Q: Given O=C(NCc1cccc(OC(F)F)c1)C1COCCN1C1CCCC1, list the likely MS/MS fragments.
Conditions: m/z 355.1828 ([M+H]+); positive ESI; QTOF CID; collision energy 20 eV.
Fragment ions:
86.0606 [7] [C4H8NO+]
154.1231 [100] [C9H16NO+]
287.1205 [11] [C13H17F2N2O3+]
355.1832 [85] [C18H25F2N2O3+]
Collision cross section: 180.7
